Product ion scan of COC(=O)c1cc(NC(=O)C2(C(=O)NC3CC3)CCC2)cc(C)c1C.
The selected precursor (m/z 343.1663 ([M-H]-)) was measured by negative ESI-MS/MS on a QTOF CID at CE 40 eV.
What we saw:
Peak m/z, relative abundance
98.0614, 0.086
119.0742, 0.250
163.0640, 0.276
178.0871, 1.000
CCS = 192.9
